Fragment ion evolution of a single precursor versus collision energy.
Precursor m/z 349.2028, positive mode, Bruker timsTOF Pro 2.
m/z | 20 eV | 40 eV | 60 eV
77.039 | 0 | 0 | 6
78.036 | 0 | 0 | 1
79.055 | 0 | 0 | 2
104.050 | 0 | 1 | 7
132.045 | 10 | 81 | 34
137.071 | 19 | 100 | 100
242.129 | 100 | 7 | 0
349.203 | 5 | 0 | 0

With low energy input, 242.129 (C14H16N3O+) is the prominent product ion; with high energy input, 137.071 (C7H9N2O+) is.
{"adduct": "[M+H]+", "fragments": "242.129 C14H16N3O+; 137.071 C7H9N2O+; 132.045 C8H6NO+", "formula": "C21H24N4O", "smiles": "Cc1nn(C)c(C)c1C(=O)Nc1ccccc1CN(C)c1ccccc1"}
